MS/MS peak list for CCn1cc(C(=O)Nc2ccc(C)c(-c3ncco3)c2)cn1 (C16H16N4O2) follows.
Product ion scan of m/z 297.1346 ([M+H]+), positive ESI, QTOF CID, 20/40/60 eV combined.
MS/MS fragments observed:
|m/z|I(rel)|label|
|-----|-----|-----|
|95.0243|59|C4H3N2O+|
|97.0764|6|C5H9N2+|
|123.0557|59|C6H7N2O+|
|173.0715|2|C10H9N2O+|
|175.0871|2|C10H11N2O+|
|201.0671|3|C11H9N2O2+|
|297.1355|100|C16H17N4O2+|
CCS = 177.3
